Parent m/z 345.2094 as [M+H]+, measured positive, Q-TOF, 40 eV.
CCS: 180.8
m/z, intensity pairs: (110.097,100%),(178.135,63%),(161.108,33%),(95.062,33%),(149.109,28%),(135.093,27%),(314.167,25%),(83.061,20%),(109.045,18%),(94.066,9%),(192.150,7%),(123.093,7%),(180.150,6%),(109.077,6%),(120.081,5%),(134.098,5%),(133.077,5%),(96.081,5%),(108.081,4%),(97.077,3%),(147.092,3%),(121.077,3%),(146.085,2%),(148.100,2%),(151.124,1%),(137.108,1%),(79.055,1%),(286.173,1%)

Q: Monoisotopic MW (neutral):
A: 344.2012
Q: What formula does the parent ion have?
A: C19H26FN4O+
Q: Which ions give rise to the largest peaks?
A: 314.167 C18H21FN3O+; 110.097 C7H12N+; 83.061 C4H7N2+
Q: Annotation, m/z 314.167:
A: C18H21FN3O+
Q: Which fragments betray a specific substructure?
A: 109.045 = fluorobenzyl
Q: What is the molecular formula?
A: C19H25FN4O
Q: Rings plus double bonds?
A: 9
Q: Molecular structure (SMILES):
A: CN1CCCC(CNC(=O)Cc2ccccc2F)C1c1cncn1C
